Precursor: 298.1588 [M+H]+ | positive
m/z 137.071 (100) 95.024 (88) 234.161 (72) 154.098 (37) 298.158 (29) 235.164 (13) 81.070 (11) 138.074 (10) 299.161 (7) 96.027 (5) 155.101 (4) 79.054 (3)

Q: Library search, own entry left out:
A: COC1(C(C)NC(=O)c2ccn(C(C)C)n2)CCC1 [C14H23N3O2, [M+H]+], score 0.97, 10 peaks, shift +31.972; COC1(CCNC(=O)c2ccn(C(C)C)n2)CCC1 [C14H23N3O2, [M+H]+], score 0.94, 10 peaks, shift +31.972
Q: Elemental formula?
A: C14H23N3O2S
Q: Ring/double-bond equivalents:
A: 5
Q: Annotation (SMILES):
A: CC(C)n1ccc(C(=O)NC2CCCC(S(C)=O)C2)n1
Q: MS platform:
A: Bruker timsTOF Pro 2
Q: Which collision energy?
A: stepped 20/40/60 eV
Q: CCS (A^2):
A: 169.6
